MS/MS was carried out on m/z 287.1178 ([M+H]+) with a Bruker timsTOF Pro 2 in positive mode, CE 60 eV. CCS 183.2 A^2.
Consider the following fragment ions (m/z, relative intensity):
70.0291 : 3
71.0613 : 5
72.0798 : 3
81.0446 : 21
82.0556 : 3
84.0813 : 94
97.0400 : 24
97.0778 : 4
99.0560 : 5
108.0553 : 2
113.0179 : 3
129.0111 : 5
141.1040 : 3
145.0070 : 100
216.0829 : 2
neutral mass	286.1100
diagnostic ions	72.0798 = valine immonium
formula	C11H18N4O3S
smiles	CC(C)C1C(=O)NCCN1S(=O)(=O)c1cnn(C)c1
name	4-[(1-methyl-1H-pyrazol-4-yl)sulfonyl]-3-(propan-2-yl)piperazin-2-one
